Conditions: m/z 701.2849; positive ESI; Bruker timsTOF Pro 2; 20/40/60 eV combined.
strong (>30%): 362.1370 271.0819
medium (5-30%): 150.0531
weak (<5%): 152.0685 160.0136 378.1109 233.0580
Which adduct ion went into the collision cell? [2M+Na]+
Which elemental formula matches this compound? C20H21NO4
What's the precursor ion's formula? C40H42N2NaO8+
Which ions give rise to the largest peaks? 362.1370 C20H21NNaO4+; 152.0685 C6H11NNaO2+; 150.0531 C6H9NNaO2+
In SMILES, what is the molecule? O=C(OCC(=O)N1CCCC1)c1ccccc1OCc1ccccc1
